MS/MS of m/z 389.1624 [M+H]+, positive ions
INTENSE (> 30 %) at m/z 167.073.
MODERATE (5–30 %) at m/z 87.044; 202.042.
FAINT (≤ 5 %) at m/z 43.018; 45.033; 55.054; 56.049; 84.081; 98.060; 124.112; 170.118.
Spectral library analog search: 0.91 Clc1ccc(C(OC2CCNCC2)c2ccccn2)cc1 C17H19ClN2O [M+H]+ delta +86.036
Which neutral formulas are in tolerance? C21H25ClN2O3 (-0.6 ppm), C11H25FN6O6S (+2.8 ppm), C22H20F4N2 (-2.9 ppm), C15H29FO8S (-4.1 ppm), C18H32Cl2F2S (-4.8 ppm); 55 CHNOPSFCl formulas within 5 ppm
So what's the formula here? C21H25ClN2O3
Can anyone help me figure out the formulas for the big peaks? 202.042 C12H9ClN+, 167.073 C12H9N+, 124.112 C8H14N+, 87.044 C4H7O2+, 84.081 C5H10N+
Diagnostic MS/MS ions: 84.081 = tetrahydropyridinium (piperidine type)
Structure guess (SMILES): O=C(O)CCCN1CCC(OC(c2ccc(Cl)cc2)c2ccccn2)CC1
Assigned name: Bepotastine
Which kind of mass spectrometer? Orbitrap ID-X
CE: NCE 60
